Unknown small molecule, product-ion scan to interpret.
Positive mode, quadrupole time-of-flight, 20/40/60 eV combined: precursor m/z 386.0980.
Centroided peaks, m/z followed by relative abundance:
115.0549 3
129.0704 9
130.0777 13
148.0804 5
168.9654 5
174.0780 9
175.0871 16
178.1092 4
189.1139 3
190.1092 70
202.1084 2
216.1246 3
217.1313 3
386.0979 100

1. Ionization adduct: [M+H]+
2. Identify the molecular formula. C18H20BrN5
3. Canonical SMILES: CC(C)c1cc(N2CC(Cc3ccccc3Br)C2)n2ncnc2n1
